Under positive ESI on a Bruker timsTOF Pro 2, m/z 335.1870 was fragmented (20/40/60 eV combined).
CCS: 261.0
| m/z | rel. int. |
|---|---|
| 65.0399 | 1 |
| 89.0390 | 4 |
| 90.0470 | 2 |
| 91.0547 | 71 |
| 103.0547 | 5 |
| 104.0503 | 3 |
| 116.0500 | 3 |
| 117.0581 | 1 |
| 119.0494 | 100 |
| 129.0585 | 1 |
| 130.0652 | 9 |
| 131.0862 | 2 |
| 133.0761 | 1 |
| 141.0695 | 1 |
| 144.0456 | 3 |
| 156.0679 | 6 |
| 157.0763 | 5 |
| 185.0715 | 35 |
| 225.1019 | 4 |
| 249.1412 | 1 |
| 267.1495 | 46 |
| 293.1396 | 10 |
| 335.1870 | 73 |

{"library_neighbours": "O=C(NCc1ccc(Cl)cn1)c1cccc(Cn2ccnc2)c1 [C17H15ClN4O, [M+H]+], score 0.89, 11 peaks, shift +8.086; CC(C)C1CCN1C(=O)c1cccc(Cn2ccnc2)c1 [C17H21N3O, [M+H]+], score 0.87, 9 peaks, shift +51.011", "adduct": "[M+H]+", "formula": "C20H22N4O", "fragments": "293.1396 C17H17N4O+; 267.1495 C17H19N2O+; 185.0715 C11H9N2O+; 156.0679 C10H8N2+; 130.0652 C9H8N+; 119.0494 C8H7O+; 103.0547 C8H7+; 91.0547 C7H7+", "smiles": "CC(C)N(Cc1ccccn1)C(=O)c1cccc(Cn2ccnc2)c1", "name": "3-[(1H-imidazol-1-yl)methyl]-N-(propan-2-yl)-N-[(pyridin-2-yl)methyl]benzamide"}
